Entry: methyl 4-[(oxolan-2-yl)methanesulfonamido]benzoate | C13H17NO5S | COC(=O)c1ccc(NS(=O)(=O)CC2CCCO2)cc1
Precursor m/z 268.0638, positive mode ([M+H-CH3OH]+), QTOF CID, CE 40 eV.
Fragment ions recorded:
peaks <- data.frame(mz = c(268.0646, 198.0228, 165.9967, 138.0018, 136.0402, 119.0372, 110.0067, 108.0443, 92.0505, 92.0264, 91.0421, 82.9953),
  ab = c(7, 61, 100, 38, 14, 93, 53, 7, 10, 11, 32, 11))
